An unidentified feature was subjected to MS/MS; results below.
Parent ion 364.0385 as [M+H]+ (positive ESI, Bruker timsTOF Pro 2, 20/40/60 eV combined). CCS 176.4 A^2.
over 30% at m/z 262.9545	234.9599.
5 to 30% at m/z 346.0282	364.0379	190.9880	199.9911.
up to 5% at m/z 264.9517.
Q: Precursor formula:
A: C15H14ClF3NO2S+
Q: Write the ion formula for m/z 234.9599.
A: C9H3ClF3S+
Q: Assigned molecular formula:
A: C15H13ClF3NO2S
Q: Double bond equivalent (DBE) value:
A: 8
Q: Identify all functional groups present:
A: amide; alcohol; benzene ring; pyrrolidine; thiophene; trifluoromethyl; aryl chloride
Q: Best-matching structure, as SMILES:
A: CC1(O)CCN(C(=O)c2sc3cc(C(F)(F)F)ccc3c2Cl)C1
